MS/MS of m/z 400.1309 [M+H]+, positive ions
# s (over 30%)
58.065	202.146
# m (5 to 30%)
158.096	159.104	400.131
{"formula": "C18H20F3N3O2S", "precursor_ion": "C18H21F3N3O2S+", "fragments": "202.146 C13H18N2+, 159.104 C11H13N+, 158.096 C11H12N+, 58.065 C3H8N+", "rdbe": "9", "smiles": "Cc1ccc2c(c1)C1CN(C)CCC1N2S(=O)(=O)c1c[nH]c(C(F)(F)F)c1", "instrument": "Orbitrap ID-X", "collision_energy": "30% (normalized)"}
